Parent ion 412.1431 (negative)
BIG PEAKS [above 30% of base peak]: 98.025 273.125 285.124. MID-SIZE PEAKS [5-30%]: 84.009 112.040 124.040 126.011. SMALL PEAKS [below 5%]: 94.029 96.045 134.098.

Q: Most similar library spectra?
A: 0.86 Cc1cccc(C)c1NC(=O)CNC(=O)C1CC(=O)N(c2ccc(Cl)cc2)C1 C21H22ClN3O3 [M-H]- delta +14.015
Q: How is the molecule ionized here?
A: [M-H]-
Q: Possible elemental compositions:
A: C22H24ClN3O3 (-0.6 ppm), C10H24ClF4N9S (+0.9 ppm), C11H26ClF2N5O7 (+3.6 ppm), C23H27NO2S2 (+5.0 ppm), C17H24ClN5O5 (+9.1 ppm); 141 CHNOPSFCl formulas within 10 ppm
Q: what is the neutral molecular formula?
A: C22H24ClN3O3
Q: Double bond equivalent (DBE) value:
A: 12
Q: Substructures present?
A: amide; lactam; benzene ring; aryl chloride
Q: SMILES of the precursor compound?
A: Cc1cc(C)c(NC(=O)CNC(=O)C2CC(=O)N(c3ccccc3Cl)C2)c(C)c1
Q: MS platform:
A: Bruker timsTOF Pro 2
Q: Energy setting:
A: 20/40/60 eV combined
Q: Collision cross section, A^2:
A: 202.4
